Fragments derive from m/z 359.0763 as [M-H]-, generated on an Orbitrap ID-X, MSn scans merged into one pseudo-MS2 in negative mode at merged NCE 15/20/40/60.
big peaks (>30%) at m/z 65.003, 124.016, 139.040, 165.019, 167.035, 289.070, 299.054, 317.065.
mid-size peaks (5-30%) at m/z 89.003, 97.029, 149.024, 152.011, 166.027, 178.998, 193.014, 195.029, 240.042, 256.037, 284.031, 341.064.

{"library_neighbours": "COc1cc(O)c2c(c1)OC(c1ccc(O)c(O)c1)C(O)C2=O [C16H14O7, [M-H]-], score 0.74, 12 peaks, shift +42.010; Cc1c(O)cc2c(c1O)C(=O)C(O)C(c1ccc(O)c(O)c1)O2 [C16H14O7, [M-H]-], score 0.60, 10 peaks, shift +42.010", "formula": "C18H16O8", "fragments": "317.065 C16H13O7-; 299.054 C16H11O6-; 289.070 C15H13O6-; 165.019 C8H5O4-; 124.016 C6H4O3-", "class": "Flavonoids / O-methylated flavonoids", "np_class": "Shikimates and Phenylpropanoids; Flavonoids", "smiles": "COc1cc(O)c2c(c1)OC(c1ccc(O)c(O)c1)C(OC(C)=O)C2=O", "name": "3-O-acetylpadmatin", "reported_from": "Dittrichia graveolens, Dittrichia viscosa"}
